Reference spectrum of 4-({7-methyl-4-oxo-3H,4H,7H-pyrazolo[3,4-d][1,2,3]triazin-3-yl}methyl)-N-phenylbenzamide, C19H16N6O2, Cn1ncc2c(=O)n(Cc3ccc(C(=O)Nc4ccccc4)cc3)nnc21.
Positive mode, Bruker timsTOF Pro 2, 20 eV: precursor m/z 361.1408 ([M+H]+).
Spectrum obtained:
peak_mz | Height | ion
----- | ----- | -----
361.141 | 58 | C19H17N6O2+
333.135 | 6 | 
240.077 | 26 | 
210.092 | 100 | C14H12NO+
182.097 | 11 | C13H12N+
109.040 | 5 | 
Collision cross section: 195.2
